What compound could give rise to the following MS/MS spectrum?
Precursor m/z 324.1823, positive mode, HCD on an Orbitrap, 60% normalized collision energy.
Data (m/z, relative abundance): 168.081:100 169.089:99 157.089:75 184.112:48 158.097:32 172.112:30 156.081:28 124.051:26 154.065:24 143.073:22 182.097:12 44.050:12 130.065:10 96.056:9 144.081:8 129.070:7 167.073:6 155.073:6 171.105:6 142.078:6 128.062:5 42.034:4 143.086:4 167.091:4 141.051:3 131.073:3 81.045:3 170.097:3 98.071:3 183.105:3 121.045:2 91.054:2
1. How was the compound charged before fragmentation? [M+H]+
2. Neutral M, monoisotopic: 323.1746
3. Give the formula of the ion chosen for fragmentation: C18H22N5O+
4. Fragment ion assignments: 184.112 C13H14N+; 169.089 C12H11N+; 168.081 C12H10N+; 158.097 C11H12N+; 157.089 C11H11N+
5. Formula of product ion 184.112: C13H14N+
6. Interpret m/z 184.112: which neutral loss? C5H8N4O
7. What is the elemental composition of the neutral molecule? C18H21N5O
8. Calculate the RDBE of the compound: 11
9. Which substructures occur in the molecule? urea; benzene ring; piperidine; pyrazole
10. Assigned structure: CC1=Nc2ccccc2C12CCN(C(=O)Nc1cnn(C)c1)CC2
